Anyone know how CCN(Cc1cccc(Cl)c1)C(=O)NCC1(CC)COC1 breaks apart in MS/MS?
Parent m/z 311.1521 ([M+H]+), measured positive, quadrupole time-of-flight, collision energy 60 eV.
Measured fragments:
125.0158 <999> (C7H6Cl+) | 99.0000 <70> | 89.0391 <135> (C7H5+)
